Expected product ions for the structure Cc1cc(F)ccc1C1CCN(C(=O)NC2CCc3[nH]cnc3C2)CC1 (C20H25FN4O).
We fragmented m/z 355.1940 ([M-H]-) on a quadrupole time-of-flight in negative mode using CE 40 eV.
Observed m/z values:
81.045:613[C4H5N2-] 119.062:99[C7H7N2-] 137.076:42 162.068:999[C8H8N3O-] 190.105:283[C12H13FN-] 261.141:678[C15H18FN2O-] 355.197:535[C20H24FN4O-]
Ion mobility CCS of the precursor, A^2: 184.6
